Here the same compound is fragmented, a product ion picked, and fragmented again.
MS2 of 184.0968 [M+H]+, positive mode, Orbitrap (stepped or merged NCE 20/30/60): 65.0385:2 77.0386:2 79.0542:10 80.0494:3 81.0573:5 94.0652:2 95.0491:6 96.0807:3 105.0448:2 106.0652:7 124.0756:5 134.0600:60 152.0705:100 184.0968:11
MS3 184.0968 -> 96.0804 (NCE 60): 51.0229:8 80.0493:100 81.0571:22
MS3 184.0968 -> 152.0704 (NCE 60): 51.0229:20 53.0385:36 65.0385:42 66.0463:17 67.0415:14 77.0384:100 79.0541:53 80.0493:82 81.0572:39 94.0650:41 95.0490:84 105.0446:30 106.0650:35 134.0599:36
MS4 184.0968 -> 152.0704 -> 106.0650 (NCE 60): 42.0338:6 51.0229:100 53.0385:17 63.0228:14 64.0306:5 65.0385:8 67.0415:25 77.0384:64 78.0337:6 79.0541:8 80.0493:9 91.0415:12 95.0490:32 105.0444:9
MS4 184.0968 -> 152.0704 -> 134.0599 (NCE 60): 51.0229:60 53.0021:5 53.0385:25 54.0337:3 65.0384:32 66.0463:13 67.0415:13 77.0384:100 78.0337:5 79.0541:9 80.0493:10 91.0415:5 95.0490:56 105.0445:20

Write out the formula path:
C9H14NO3+ -(C3H4O3)-> C6H10N+
C9H14NO3+ -(CH4O)-> C8H10NO2+ -(CH2O2)-> C7H8N+
C9H14NO3+ -(CH4O)-> C8H10NO2+ -(H2O)-> C8H8NO+
- Which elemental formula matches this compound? C9H13NO3
- Identify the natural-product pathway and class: Alkaloids; Nicotinic acid alkaloids
- Compound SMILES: COCc1c(CO)cnc(C)c1O
- What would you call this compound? Ginkgotoxin
